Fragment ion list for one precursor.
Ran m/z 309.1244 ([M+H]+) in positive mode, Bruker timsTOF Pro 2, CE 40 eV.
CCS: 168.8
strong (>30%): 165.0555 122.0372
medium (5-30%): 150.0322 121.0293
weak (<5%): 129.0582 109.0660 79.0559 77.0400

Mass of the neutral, [M+H]+ basis: 309.1244 - 1.0073 = 308.1171 Da
Candidates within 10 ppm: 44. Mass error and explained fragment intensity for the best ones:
C15H17FN2O4 -0.4 ppm, 100%
C11H16N8OS +1.1 ppm, 100%
C18H16N2O3 +3.3 ppm, 100%
C12H18F2N2O5 -4.1 ppm, 100%
Candidate C18H16N2O3 preferred (+3.3 ppm, RDBE 12); candidates such as C15H17FN2O4 achieve the same coverage only with more heteroatom kinds.
Candidate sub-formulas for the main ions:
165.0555 C9H9O3+, loss of C9H8N2
122.0372 C7H6O2+, loss of C11H11N2O
121.0293 C7H5O2+, loss of C11H12N2O
77.0400 C6H5+, loss of C12H12N2O3; phenyl
Solution: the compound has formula C18H16N2O3 and SMILES COc1cccc(C(=O)Nc2cccc3cccnc23)c1OC.
